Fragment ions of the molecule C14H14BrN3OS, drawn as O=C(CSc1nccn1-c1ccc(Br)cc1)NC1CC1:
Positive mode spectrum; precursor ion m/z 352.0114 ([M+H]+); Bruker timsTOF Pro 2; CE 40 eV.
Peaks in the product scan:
130.065:10.1
174.025:17.4
187.033:5.0
188.041:100.0
207.976:9.8
266.959:12.0
294.953:12.3
Ion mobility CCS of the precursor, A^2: 175.2
